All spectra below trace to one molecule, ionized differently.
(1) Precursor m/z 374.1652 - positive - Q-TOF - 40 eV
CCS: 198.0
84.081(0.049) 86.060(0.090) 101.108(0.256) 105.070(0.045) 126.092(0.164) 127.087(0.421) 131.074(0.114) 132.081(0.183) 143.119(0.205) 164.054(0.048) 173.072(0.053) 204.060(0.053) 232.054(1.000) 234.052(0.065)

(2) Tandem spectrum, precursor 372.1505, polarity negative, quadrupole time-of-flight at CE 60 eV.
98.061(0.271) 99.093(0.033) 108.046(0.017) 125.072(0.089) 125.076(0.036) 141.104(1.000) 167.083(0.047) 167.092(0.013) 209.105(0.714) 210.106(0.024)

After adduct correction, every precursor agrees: 373.1579 from 374.1652 as [M+H]+, 373.1578 from 372.1505 as [M-H]-.
Question: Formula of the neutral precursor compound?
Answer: C18H23N5O2S
Question: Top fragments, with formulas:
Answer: from the [M+H]+ precursor, 232.054 C11H10N3OS+, 143.119 C7H15N2O+, 127.087 C6H11N2O+, 126.092 C7H12NO+, 101.108 C5H13N2+
Question: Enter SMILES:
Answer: CC(=O)N1CCN(C(=O)Nc2nnc(-c3cc(C)cc(C)c3)s2)C(C)C1
